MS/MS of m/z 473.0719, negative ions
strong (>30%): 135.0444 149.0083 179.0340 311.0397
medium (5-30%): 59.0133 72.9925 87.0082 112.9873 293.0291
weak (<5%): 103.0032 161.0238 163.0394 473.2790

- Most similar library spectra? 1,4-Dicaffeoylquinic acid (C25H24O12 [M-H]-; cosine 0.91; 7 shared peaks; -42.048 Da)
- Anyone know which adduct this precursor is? [M-H]-
- Top-ranked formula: C22H18O12
- What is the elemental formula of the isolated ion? C22H17O12-
- Which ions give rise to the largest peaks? 311.0397 C13H11O9-; 293.0291 C13H9O8-; 179.0340 C9H7O4-; 149.0083 C4H5O6-; 135.0444 C8H7O2-; 112.9873 C4HO4-; 87.0082 C3H3O3-; 59.0133 C2H3O2-
- Neutral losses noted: C9H6O3 (a caffeoyl unit) to 311.0397
- Natural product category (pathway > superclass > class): Shikimates and Phenylpropanoids > Phenylpropanoids (C6-C3)
- In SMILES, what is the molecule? O=C(C=Cc1ccc(O)c(O)c1)OC(C(=O)O)C(OC(=O)C=Cc1ccc(O)c(O)c1)C(=O)O
- What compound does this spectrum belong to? Chicoric acid
- MS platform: Orbitrap ID-X
- Collision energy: NCE 15/20/60 merged
